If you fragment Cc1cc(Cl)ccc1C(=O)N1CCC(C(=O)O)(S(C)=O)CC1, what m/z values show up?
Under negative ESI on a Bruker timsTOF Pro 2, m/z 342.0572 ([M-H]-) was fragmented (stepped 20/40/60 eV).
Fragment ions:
342.0580  9 <C15H17ClNO4S->
298.0681  100 <C14H17ClNO2S->
278.0596  6 <C14H13ClNO3->
262.0912  9 <C14H16NO2S->
234.0692  18 <C13H13ClNO->
181.0293  5
168.0218  22 <C8H7ClNO->
101.0067  6 <C4H5OS->
